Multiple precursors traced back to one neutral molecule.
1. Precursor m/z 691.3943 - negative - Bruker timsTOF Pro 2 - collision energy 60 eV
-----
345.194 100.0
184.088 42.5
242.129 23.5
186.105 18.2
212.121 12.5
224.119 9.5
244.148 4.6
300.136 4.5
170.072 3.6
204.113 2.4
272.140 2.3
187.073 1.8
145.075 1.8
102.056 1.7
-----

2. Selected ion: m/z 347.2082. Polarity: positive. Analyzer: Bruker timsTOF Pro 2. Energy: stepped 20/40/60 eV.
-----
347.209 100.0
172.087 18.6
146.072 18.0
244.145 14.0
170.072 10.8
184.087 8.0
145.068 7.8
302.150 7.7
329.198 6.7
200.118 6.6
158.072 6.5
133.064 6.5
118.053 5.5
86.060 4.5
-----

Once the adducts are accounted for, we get 346.2008 from 691.3943 as [2M-H]-, 346.2009 from 347.2082 as [M+H]+.
So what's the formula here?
C18H26N4O3
Peak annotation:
from the [2M-H]- precursor, 345.194 C18H25N4O3-; 242.129 C14H16N3O-; 212.121 C13H14N3-; 186.105 C11H12N3-; 184.088 C11H10N3-
Any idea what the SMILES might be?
CN(C)C(=O)COCC1CN(c2nc3ccccc3[nH]2)CC(C)(C)O1
